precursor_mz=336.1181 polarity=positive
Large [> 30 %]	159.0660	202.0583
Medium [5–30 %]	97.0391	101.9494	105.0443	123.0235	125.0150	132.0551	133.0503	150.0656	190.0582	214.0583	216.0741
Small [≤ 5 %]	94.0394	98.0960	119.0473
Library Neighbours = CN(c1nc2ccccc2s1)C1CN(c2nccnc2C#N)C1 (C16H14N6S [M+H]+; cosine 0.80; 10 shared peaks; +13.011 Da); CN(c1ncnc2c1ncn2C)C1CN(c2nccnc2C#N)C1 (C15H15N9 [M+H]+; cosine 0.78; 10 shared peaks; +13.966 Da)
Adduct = [M+H]+
Formula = C14H12F3N7
Fragments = 216.0741 C9H9F3N3+; 202.0583 C8H7F3N3+; 190.0582 C7H7F3N3+; 159.0660 C8H7N4+; 132.0551 C7H6N3+
Smiles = CN(c1nccc(C(F)(F)F)n1)C1CN(c2nccnc2C#N)C1
Instrument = Orbitrap ID-X
Collision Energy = NCE 60%
